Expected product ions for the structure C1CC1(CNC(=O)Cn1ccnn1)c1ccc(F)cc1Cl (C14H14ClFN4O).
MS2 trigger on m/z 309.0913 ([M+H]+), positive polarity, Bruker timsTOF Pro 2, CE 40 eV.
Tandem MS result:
{"peak_list": {"148.0690": [100, "C10H9F+"],"183.0379": [72, "C10H9ClF+"],"147.0613": [48, "C10H8F+"],"143.0065": [43, "C7H5ClF+"],"155.0065": [38, "C8H5ClF+"],"160.0690": 17,"133.0456": [6, "C9H6F+"],"127.0568": 6,"146.0533": [6, "C10H7F+"],"159.0611": 5,"128.0630": 3,"120.0374": [3, "C8H5F+"],"167.0060": [3, "C9H5ClF+"],"163.0312": [2, "C10H8Cl+"]}}
Ion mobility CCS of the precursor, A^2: 169.5
